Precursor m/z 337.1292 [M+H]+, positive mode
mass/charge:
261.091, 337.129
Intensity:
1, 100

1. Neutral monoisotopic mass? 336.1222
2. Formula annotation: C18H16N4O3
3. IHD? 13
4. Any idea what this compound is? 4-[5-(2H-1,3-BENZODIOXOL-5-YL)-1,2,4-OXADIAZOL-3-YL]-2-(PYRROLIDIN-1-YL)PYRIDINE
5. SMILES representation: c1cc(-c2noc(-c3ccc4c(c3)OCO4)n2)cc(N2CCCC2)n1
6. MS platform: Orbitrap ID-X
7. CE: NCE 20
